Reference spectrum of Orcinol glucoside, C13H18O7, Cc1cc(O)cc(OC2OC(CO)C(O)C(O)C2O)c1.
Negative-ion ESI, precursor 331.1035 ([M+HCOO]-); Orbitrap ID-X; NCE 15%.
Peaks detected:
> 30 %: 285.096 161.045 123.045 44.998 | 5–30 %: 331.101 113.024 101.024 71.014
